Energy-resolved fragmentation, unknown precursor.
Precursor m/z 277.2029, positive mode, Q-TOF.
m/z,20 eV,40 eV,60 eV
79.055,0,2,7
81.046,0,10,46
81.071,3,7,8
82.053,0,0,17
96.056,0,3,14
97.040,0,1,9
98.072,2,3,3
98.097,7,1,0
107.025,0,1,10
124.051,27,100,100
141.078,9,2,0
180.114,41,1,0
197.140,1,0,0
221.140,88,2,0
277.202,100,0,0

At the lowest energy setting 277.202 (C15H25N4O+) is the base peak; at the highest, 124.051 (C5H6N3O+) is.
Which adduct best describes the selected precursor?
[M+H]+
Note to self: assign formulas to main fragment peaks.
221.140 C11H17N4O+; 180.114 C9H14N3O+; 124.051 C5H6N3O+; 107.025 C5H3N2O+; 96.056 C4H6N3+; 82.053 C4H6N2+; 81.046 C4H5N2+
Formula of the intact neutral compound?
C15H24N4O
Which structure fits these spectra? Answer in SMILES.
CCC(C)n1ncc(NC(=O)NC2CC=CCC2)c1C
